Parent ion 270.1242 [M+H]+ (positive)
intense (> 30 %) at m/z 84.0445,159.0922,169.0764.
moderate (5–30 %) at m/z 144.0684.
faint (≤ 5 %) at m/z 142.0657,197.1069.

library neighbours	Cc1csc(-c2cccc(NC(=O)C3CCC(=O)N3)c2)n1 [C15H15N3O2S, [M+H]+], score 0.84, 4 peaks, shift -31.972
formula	C15H15N3O2
smiles	Cc1cc(NC(=O)C2CCC(=O)N2)c2ncccc2c1
instrument	Bruker timsTOF Pro 2
collision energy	40 eV
ccs	163.0
